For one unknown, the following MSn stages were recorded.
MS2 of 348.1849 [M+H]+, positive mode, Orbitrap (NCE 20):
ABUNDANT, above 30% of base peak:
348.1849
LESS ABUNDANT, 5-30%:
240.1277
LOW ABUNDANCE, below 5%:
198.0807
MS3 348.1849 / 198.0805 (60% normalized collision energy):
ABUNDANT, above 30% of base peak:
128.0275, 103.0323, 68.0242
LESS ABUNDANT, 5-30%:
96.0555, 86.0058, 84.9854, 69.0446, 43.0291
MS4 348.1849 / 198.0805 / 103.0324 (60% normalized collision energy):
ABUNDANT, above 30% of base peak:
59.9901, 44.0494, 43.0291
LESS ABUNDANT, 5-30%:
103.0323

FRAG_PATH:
C17H26N5OS+, minus C10H14O gives C7H12N5S+
Question: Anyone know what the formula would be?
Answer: C17H25N5OS
Question: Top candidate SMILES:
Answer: CCNc1nc(NC(C)C)nc(SCCOc2ccc(C)cc2)n1
